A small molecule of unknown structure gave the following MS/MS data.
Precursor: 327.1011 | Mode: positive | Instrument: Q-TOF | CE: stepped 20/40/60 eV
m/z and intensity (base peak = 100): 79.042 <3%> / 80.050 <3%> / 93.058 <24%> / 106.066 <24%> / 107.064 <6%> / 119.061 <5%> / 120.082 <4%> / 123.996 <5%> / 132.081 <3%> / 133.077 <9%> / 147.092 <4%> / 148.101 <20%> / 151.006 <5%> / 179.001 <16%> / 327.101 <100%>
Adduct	[M+H]+
Formula	C17H15ClN4O
Smiles	O=C(c1cc2cc(Cl)ccn2n1)N(Cc1ccncc1)C1CC1
Name	5-chloro-N-cyclopropyl-N-[(pyridin-4-yl)methyl]pyrazolo[1,5-a]pyridine-2-carboxamide
